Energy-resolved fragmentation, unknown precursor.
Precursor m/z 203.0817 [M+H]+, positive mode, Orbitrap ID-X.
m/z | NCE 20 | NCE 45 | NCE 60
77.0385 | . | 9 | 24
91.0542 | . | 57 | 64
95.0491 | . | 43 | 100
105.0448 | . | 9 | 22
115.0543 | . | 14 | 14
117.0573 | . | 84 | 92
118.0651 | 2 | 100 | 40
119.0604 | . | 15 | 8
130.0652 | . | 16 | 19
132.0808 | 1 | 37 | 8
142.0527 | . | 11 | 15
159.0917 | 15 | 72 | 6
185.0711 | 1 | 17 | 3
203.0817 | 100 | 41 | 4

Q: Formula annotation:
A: C11H10N2O2
Q: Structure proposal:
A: Cc1c(C(=O)O)cnn1-c1ccccc1
